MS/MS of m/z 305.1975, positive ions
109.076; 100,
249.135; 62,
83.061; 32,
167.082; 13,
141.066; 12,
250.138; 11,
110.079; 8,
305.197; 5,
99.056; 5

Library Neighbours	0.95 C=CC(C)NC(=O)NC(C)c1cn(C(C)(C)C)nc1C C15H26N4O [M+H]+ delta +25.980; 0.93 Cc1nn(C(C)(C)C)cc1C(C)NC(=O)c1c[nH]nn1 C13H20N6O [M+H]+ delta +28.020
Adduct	[M+H]+
Formula	C16H24N4O2
Neutral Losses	C4H8 (butene) to 249.135
Groups	urea; furan; pyrazole
Smiles	Cc1nn(C(C)(C)C)cc1C(C)NC(=O)NCc1ccco1
Instrument	Bruker timsTOF Pro 2
Collision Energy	20 eV
Ccs	176.3
